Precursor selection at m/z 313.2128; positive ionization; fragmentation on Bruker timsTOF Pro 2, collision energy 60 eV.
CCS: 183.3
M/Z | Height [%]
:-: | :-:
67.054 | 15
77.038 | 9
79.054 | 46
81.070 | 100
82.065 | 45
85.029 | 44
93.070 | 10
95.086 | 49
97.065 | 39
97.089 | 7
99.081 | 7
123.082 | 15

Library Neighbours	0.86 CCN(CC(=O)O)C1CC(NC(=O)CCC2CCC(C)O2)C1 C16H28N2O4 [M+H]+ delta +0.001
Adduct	[M+H]+
Formula	C16H28N2O4
Precursor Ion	C16H29N2O4+
Rdbe	4
Smiles	CCN(CC(=O)O)C1CC(NC(=O)CCC2CCCCO2)C1
Name	2-[ethyl({3-[3-(oxan-2-yl)propanamido]cyclobutyl})amino]acetic acid
